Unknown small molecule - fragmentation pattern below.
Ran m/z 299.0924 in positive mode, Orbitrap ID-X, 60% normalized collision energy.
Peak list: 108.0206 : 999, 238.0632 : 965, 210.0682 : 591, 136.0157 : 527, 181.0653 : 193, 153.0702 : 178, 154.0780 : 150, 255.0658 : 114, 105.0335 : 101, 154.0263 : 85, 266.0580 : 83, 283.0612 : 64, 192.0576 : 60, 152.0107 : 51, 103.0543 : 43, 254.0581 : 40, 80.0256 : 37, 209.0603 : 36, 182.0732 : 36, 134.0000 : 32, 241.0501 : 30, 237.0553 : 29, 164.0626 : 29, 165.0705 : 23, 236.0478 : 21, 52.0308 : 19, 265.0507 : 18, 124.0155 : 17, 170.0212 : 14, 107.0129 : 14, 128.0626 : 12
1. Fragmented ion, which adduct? [M+H]+
2. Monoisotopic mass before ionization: 298.0841
3. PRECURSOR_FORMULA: C17H15O5+
4. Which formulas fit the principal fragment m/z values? 255.0658 C15H11O4+, 238.0632 C15H10O3+, 210.0682 C14H10O2+
5. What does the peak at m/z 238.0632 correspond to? C15H10O3+
6. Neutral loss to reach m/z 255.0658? C2H4O
7. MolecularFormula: C17H14O5
8. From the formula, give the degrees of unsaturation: 11
9. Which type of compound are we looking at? Flavonoids / O-methylated flavonoids
10. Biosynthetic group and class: Shikimates and Phenylpropanoids / Flavonoids / Flavones
11. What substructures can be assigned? phenol; methoxy; benzene ring
12. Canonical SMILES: COc1cc2oc(-c3ccccc3)cc(=O)c2c(O)c1OC
13. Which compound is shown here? Mosloflavone
